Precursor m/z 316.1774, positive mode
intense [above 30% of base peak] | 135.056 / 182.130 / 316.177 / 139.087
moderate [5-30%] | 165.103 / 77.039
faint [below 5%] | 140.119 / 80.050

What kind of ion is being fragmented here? [M+H]+
Which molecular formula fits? C16H21N5O2
Main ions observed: 182.130 C9H16N3O+; 165.103 C9H13N2O+; 139.087 C7H11N2O+; 135.056 C7H7N2O+; 77.039 C6H5+
Does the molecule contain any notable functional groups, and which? amide; piperidine; pyrazole
Structure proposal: Cc1nnc(C2CCCN(C(=O)c3n[nH]c4c3CCC4)C2C)o1
Instrument: Bruker timsTOF Pro 2
Which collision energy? stepped 20/40/60 eV
Collision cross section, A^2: 174.3
